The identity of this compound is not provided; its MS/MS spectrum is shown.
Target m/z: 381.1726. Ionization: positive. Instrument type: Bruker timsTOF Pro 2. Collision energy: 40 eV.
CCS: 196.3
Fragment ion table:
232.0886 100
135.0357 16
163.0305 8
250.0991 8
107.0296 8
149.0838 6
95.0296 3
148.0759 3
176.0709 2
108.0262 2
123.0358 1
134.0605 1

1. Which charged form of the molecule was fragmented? [M+H]+
2. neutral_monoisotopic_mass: 380.1649
3. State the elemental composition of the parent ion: C21H22FN4O2+
4. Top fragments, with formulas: 232.0886 C12H11FN3O+; 95.0296 C6H4F+
5. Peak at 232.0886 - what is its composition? C12H11FN3O+
6. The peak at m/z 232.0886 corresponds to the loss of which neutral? C9H11NO
7. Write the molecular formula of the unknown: C21H21FN4O2
8. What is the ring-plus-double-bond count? 13
9. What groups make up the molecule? amide, benzene ring, aryl fluoride
10. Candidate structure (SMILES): Cc1ccc2c(c1)OCCN2C(=O)c1nc(C(C)C)n(-c2cccc(F)c2)n1
